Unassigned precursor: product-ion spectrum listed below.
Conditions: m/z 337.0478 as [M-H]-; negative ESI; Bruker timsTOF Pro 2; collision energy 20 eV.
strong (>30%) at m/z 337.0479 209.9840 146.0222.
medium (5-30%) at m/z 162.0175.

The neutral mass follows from [M-H]- as 337.0478 + 1.0073 = 338.0551 Da.
124 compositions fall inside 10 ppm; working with C12H13F3N2O4S (+0.8 ppm; RDBE 6).
Interpreting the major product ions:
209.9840 C6H3F3NO2S-, loss of C6H9NO2
146.0222 C6H3F3N-, loss of C6H9NO4S
We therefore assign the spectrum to O=C(O)C1CCCCN1S(=O)(=O)c1cccnc1C(F)(F)F, a compound of formula C12H13F3N2O4S.
